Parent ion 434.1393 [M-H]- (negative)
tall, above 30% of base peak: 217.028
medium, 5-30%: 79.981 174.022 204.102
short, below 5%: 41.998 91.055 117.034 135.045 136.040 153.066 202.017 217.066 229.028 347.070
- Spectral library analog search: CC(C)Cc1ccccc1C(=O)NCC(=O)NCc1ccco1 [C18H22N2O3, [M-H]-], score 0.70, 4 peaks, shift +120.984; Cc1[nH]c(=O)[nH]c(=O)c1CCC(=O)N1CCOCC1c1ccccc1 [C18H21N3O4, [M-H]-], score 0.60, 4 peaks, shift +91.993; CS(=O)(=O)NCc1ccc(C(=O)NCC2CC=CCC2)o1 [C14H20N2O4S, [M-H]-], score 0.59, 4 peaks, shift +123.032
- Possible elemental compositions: C20H25N3O6S (+0.4 ppm), C15H28F3N3O4S2 (-1.7 ppm), C14H28Cl2FN5O5 (+3.3 ppm); 96 CHNOPSFCl formulas within 5 ppm
- Formula: C20H25N3O6S
- Fragmentation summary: 217.028 C7H9N2O4S-, 204.102 C12H14NO2-, 174.022 C6H8NO3S-, 79.981 H2NO2S-, 41.998 CNO-
- Give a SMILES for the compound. c1(C(CNC(=O)c2c(C)oc(C)c2S(N)(=O)=O)C(=O)N2CCOCC2)ccccc1
- Instrument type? Orbitrap ID-X
- Energy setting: NCE 30
